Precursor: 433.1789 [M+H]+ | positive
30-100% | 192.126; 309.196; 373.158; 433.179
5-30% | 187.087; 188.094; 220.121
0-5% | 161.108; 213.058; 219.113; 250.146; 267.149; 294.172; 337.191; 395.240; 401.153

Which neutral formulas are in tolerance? C22H28N2O5S (-0.6 ppm), C18H35F2O3PS2 (-3.9 ppm), C24H30Cl2N2O (-4.4 ppm); 94 CHNOPSFCl formulas within 5 ppm
What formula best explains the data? C22H28N2O5S
Product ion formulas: 373.158 C20H25N2O3S+; 192.126 C11H16N2O+; 187.087 C11H11N2O+
Moieties: amide, methoxy, aniline nitrogen, sulfonamide, benzene ring
Structure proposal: CCCOc1ccc(S(=O)(=O)Nc2ccc3c(c2)N(C(=O)COC)CCC3)cc1C
Which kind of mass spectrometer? Orbitrap ID-X
Energy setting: NCE 20
